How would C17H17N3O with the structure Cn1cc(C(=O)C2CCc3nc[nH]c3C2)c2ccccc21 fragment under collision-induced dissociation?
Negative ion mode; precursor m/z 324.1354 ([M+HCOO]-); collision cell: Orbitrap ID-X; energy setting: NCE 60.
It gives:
44.998 999
93.045 293
